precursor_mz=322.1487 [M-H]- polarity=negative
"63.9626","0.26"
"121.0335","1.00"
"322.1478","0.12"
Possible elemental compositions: C15H19F2N5O (+0.6 ppm), C17H25NO3S (+1.4 ppm), C13H24F2N3O2P (-4.5 ppm), C10H19F6N5 (+4.7 ppm), C17H22FNO4 (+8.3 ppm); 28 CHNOPSFCl formulas within 10 ppm
Empirical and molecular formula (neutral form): C17H25NO3S
Fragment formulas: 121.0335 C4H9O2S-, 63.9626 O2S-
Annotation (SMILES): CC(C)CS(=O)(=O)CCC(=O)NCC1(c2ccccc2)CC1
Instrument: Bruker timsTOF Pro 2
CE: 20/40/60 eV combined
Collision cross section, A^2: 179.5
